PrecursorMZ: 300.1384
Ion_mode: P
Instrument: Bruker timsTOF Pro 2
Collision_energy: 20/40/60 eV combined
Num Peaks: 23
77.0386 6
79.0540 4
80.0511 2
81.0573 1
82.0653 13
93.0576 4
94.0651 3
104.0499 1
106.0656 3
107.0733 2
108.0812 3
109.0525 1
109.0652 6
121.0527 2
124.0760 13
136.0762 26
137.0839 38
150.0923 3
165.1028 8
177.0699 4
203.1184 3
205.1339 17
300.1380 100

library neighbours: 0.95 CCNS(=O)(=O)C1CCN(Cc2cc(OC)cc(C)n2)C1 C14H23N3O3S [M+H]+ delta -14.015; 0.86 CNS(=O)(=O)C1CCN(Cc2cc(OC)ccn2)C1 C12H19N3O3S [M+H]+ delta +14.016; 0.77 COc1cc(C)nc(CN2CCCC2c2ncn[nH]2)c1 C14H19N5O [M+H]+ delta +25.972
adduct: [M+H]+
candidate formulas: C13H21N3O3S (+2.5 ppm), C18H18FNO2 (-3.5 ppm), C12H23ClFNO4 (+3.9 ppm), C8H19F2N7OS (-9.6 ppm); 30 CHNOPSFCl formulas within 10 ppm
formula: C13H21N3O3S
precursor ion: C13H22N3O3S+
smiles: CNS(=O)(=O)C1CCN(Cc2cc(OC)cc(C)n2)C1
